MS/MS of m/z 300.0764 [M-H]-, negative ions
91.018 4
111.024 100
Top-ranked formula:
C13H11F4N3O
Structure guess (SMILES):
c1cc(OCCNc2cc(C(F)(F)F)ncn2)ccc1F
Compound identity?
N-[2-(4-fluorophenoxy)ethyl]-6-(trifluoromethyl)pyrimidin-4-amine
MS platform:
Orbitrap ID-X
Collision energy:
NCE 60
